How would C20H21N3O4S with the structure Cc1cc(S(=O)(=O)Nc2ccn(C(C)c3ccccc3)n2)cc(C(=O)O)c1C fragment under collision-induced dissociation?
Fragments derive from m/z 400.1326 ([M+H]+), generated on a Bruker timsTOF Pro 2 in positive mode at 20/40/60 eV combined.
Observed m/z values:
Small (up to 5%)	132.0569 186.1032 [C11H12N3+] 298.0679
Medium (5 to 30%)	77.0382 [C6H5+] 79.0538 [C6H7+] 103.0542 [C8H7+] 278.0595 [C12H12N3O3S+] 400.1330 [C20H22N3O4S+]
Large (over 30%)	105.0699 [C8H9+] 296.0704
